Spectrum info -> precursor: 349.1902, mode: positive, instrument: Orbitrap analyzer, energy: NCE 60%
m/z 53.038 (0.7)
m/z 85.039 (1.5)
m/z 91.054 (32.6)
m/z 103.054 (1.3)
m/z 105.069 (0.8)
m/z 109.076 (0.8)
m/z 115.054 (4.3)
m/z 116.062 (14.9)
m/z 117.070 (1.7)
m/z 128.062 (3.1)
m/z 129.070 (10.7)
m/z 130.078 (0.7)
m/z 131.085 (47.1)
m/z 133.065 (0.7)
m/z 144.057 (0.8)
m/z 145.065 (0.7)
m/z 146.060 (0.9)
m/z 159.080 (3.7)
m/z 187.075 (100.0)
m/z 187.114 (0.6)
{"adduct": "[M+H]+", "candidate_formulas": "C19H28ClF3 (-0.7 ppm), C22H24N2O2 (-2.5 ppm), C20H23F3N2 (+4.6 ppm); 19 CHNOPSFCl formulas within 5 ppm", "formula": "C22H24N2O2", "fragments": "187.075 C12H11O2+; 159.080 C11H11O+; 131.085 C10H11+; 129.070 C10H9+; 128.062 C10H8+; 116.062 C9H8+; 115.054 C9H7+; 91.054 C7H7+", "diagnostic_ions": "91.054 = benzyl/tropylium", "smiles": "c1(C)c(C(=O)N2CC(N)C(c3ccccc3)C2)oc2c(C)ccc(C)c12"}
